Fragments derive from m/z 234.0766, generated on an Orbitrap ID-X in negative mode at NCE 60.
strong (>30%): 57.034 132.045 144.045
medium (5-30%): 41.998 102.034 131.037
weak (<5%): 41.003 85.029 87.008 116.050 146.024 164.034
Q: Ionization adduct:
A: [M-H]-
Q: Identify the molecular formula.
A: C12H13NO4
Q: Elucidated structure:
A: CC(O)(CN1Cc2ccccc2C1=O)C(=O)O
